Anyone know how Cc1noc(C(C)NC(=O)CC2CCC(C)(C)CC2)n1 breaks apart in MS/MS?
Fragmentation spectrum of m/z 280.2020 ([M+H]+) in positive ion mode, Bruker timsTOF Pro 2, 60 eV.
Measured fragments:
MZ;I (%);assignment
67.0544;6;C5H7+
69.0698;100;C5H9+
77.0380;5;C6H5+
81.0706;6;C6H9+
83.0855;46;C6H11+
85.0382;6;
91.0540;7;C7H7+
107.0866;8;C8H11+
Ion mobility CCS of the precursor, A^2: 173.4
